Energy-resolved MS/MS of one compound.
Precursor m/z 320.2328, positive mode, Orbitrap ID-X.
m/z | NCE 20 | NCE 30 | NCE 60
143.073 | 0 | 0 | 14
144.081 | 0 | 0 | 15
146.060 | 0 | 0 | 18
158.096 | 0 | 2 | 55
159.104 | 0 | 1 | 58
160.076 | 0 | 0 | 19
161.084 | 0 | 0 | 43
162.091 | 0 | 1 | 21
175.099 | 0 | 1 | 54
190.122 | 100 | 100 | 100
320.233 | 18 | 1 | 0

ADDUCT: [M+H]+
FRAGMENTS: 190.122 C12H16NO+, 175.099 C11H13NO+, 162.091 C10H12NO+, 161.084 C10H11NO+, 160.076 C10H10NO+, 159.104 C11H13N+, 158.096 C11H12N+, 146.060 C9H8NO+
FORMULA: C18H29N3O2
SMILES: COc1c(N)ccc2c1CCCC(N1CCN(CCO)CC1)C2
